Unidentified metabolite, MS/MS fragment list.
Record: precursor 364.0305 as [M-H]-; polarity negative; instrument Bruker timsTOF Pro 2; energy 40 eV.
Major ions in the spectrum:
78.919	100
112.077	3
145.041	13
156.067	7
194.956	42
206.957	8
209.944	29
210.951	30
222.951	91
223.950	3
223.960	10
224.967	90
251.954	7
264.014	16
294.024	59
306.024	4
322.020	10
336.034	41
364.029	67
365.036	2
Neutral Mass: 365.0375
Precursor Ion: C15H15BrN3O3-
Fragments: 224.967 C8H6BrN2O-, 222.951 C8H4BrN2O-, 78.919 Br-
Diagnostic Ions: 78.919 = bromide
Formula: C15H16BrN3O3
Rdbe: 9
Groups: amide, lactam, benzene ring, pyrrolidine, aryl bromide
Smiles: CC(=O)N1CCC(C(=O)N2CC(=O)Nc3ccc(Br)cc32)C1
Name: 4-(1-acetylpyrrolidine-3-carbonyl)-6-bromo-1,2,3,4-tetrahydroquinoxalin-2-one
